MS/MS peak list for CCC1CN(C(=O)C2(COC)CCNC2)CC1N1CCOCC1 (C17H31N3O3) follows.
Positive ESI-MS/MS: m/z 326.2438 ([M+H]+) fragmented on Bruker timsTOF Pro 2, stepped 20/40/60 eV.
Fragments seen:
82.065 / 14 (C5H8N+)
83.049 / 14 (C5H7O+)
98.097 / 8 (C6H12N+)
110.061 / 60 (C6H8NO+)
110.097 / 11 (C7H12N+)
112.076 / 11 (C6H10NO+)
112.113 / 7 (C7H14N+)
185.166 / 15 (C10H21N2O+)
197.166 / 24 (C11H21N2O+)
265.191 / 7 (C15H25N2O2+)
294.218 / 14 (C16H28N3O2+)
326.244 / 100 (C17H32N3O3+)
CCS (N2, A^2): 184.0
